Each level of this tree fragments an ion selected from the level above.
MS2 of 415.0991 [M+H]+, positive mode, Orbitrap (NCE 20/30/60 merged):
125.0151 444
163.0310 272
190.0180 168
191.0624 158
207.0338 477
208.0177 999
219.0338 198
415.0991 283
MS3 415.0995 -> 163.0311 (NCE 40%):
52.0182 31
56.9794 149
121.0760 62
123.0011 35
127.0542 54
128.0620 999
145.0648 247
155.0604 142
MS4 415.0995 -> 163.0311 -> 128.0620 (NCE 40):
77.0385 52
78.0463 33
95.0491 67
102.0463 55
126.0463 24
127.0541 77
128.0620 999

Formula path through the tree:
C20H20ClN4O2S+ -(C10H12N4O2S)-> C10H8Cl+ -(Cl)-> C10H8+
formula	C20H19ClN4O2S
smiles	O=C(NCC1(c2cccc(Cl)c2)CCOCC1)c1csc(-c2cnccn2)n1
